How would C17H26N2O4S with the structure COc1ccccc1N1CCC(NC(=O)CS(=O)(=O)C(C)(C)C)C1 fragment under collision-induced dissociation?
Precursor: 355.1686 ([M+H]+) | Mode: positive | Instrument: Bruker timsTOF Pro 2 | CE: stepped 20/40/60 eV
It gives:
strong (>30%): 176.1074 [C11H14NO+] 235.1448 [C13H19N2O2+] 355.1699 [C17H27N2O4S+]
medium (5-30%): 120.0447 [C7H6NO+] 121.0525 [C7H7NO+] 133.0526 [C8H7NO+] 134.0601 [C8H8NO+] 136.0761 [C8H10NO+] 148.0760 [C9H10NO+] 160.0760 [C10H10NO+] 161.0837 [C10H11NO+] 193.1339 [C11H17N2O+]
